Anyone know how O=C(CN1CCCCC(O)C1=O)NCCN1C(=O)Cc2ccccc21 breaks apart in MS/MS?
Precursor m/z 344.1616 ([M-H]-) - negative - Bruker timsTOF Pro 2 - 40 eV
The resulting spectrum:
Product m/z	RA
116.0497	4
131.0382	2
132.0452	100
155.0821	4
157.0976	2
158.0613	8
167.0825	5
175.0877	93
232.1095	6
298.1569	2
316.1677	16
344.1623	3
